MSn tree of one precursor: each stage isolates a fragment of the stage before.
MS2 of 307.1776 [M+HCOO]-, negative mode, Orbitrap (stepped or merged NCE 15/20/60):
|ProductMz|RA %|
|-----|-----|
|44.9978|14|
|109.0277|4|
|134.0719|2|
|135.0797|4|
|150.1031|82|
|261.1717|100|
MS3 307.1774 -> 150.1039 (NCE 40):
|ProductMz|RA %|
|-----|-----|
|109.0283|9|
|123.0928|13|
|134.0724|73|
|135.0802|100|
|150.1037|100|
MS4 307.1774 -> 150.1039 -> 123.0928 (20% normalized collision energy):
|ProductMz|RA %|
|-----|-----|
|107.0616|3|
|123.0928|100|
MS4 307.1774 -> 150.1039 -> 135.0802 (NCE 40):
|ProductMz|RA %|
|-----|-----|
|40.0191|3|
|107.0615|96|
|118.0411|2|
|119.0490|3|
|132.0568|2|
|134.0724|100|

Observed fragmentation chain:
C15H23N4O3- -(C7H11NO3)-> C8H12N3- -(CHN)-> C7H11N2-
C15H23N4O3- -(C7H11NO3)-> C8H12N3- -(CH3)-> C7H9N3-
1. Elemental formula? C14H22N4O
2. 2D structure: CC1CC(NC(=O)Nc2cnc(C(C)(C)C)nc2)C1
